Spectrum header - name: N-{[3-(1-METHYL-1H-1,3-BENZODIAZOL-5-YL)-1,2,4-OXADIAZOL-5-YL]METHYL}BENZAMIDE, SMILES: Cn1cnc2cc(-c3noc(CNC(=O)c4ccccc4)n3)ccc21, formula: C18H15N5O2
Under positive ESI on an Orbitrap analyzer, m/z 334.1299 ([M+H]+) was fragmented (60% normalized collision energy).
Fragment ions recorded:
95.049 (rel. int. 2) 105.033 (rel. int. 14)[C7H5O+] 117.045 (rel. int. 6)[C7H5N2+] 132.068 (rel. int. 2)[C8H8N2+] 158.071 (rel. int. 100)[C9H8N3+] 173.082 (rel. int. 9)[C9H9N4+] 174.066 (rel. int. 5)[C9H8N3O+]
